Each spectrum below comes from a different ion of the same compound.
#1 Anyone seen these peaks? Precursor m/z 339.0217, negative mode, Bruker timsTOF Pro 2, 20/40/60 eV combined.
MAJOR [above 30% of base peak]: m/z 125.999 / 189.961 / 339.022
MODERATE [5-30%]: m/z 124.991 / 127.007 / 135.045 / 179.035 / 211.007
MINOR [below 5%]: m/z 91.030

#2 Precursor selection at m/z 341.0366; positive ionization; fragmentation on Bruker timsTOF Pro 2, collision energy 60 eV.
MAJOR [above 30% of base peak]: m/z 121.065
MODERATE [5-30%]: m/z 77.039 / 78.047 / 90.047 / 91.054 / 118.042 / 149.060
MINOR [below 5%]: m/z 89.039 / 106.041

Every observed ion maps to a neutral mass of 340.0290 from 339.0217 as [M-H]-, 340.0293 from 341.0366 as [M+H]+.
- State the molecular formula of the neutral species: C14H13ClN2O4S
- Write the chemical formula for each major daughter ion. from the [M-H]- precursor, 189.961 C5H3ClN2O2S-, 135.045 C8H7O2-, 127.007 C5H4ClN2-, 124.991 C5H2ClN2-, 91.030 C5H3N2-
- Molecular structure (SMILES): COC(=O)c1ccc(CS(=O)(=O)Nc2ncccc2Cl)cc1
